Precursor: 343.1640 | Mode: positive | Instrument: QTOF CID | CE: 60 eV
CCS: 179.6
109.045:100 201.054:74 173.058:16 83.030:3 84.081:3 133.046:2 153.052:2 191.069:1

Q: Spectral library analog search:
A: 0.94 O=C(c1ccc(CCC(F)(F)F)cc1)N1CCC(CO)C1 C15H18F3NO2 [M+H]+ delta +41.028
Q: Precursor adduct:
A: [M+H]+
Q: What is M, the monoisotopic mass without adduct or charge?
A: 342.1555
Q: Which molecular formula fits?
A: C17H21F3N2O2
Q: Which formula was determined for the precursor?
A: C17H22F3N2O2+
Q: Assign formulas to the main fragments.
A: 201.054 C10H8F3O+, 173.058 C9H8F3+, 84.081 C5H10N+
Q: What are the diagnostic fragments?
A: 84.081 = tetrahydropyridinium (piperidine type)
Q: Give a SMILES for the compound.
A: NC(=O)CC1CCCCN1C(=O)c1ccc(CCC(F)(F)F)cc1
Q: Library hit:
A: 2-{1-[4-(3,3,3-trifluoropropyl)benzoyl]piperidin-2-yl}acetamide
